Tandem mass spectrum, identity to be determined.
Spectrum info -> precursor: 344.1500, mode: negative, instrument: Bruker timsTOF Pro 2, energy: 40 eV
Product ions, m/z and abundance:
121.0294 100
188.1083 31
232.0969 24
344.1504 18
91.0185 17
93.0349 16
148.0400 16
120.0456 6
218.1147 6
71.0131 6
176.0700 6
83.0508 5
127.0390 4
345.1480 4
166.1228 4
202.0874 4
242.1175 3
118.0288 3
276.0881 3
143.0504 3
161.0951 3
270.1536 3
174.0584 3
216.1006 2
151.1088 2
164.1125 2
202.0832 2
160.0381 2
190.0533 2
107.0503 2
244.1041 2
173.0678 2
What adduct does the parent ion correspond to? [M-H]-. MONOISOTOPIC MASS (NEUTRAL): 345.1576. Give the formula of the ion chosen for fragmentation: C19H22NO5-. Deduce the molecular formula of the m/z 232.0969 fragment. C13H14NO3-. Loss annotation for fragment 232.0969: C6H8O2. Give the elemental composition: C19H23NO5. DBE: 9. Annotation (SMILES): O=C(O)C1CC(C(=O)N(Cc2ccc3c(c2)OCO3)C2CCCC2)C1. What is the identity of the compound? (1s,3s)-3-{[(1,3-dioxaindan-5-yl)methyl](cyclopentyl)carbamoyl}cyclobutane-1-carboxylic acid.
